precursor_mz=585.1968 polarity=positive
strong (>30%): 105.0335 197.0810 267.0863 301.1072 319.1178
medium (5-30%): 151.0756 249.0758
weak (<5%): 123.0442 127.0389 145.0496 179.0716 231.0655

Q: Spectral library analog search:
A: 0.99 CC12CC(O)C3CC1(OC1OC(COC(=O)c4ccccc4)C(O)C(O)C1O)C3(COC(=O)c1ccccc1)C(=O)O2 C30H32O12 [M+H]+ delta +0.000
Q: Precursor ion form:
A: [M+H]+
Q: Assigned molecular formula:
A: C30H32O12
Q: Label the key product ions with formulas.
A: 319.1178 C17H19O6+; 301.1072 C17H17O5+; 267.0863 C13H15O6+; 197.0810 C10H13O4+; 105.0335 C7H5O+
Q: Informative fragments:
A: 105.0335 = benzoyl
Q: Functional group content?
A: ester, alcohol, glycoside, benzene ring
Q: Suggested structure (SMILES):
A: CC12CC3(O)OC(O1)C1(COC(=O)c4ccccc4)C3CC21OC1OC(COC(=O)c2ccccc2)C(O)C(O)C1O
Q: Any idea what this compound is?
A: Benzoylpaeoniflorin
Q: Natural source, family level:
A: Paeoniaceae
Q: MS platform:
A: Orbitrap ID-X
Q: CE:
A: NCE 15%
